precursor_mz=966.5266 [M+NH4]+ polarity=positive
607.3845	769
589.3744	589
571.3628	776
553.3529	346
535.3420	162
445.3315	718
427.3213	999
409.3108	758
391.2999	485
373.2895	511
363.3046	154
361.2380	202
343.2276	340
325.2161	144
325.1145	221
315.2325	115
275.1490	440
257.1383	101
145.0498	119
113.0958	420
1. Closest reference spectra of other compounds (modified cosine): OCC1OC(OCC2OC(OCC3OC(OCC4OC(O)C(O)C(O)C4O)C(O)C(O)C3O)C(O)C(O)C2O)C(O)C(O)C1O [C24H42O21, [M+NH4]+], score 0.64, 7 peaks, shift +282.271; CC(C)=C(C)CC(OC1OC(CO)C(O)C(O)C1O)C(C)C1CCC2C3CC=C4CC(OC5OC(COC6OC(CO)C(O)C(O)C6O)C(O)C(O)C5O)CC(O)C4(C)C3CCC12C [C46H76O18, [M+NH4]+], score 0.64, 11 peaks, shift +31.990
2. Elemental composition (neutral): C46H76O20
3. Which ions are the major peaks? 607.3845 C34H55O9+, 589.3744 C34H53O8+, 571.3628 C34H51O7+, 445.3315 C28H45O4+, 427.3213 C28H43O3+, 409.3108 C28H41O2+, 325.1145 C12H21O10+, 113.0958 C7H13O+
4. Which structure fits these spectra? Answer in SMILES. CC(C)=C(C)CC(O)C(C)C1CCC2C3C4OC4C4(O)CC(OC5OC(CO)C(OC6OC(CO)C(OC7OC(CO)C(O)C(O)C7O)C(O)C6O)C(O)C5O)CC(O)C4(C)C3CCC12C
5. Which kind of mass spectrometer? Orbitrap ID-X
6. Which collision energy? NCE 15
